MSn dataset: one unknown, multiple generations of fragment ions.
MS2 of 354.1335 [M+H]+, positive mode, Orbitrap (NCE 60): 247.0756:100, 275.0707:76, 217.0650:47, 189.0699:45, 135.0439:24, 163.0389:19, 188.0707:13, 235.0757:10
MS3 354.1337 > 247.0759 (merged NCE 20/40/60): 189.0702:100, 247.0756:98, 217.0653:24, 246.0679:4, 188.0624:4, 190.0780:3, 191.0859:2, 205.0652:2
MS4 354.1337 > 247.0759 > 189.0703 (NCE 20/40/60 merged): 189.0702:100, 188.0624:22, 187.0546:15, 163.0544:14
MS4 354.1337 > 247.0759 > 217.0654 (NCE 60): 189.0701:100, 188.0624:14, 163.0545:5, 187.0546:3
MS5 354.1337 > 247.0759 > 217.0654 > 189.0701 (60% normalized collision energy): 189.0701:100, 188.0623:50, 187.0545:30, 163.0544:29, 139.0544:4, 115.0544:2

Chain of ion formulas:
C20H20NO5+ -(C3H9NO3)-> C17H11O2+ -(C2H2O2)-> C15H9+
C20H20NO5+ -(C3H9NO3)-> C17H11O2+ -(CH2O)-> C16H9O+ -(CO)-> C15H9+
{"formula": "C20H19NO5", "np_class": "Alkaloids; Tyrosine alkaloids; Isoquinoline alkaloids", "smiles": "CN1Cc2c(ccc3c2OCO3)C2C(O)Cc3cc4c(cc3C21)OCO4", "name": "Chelidonine"}
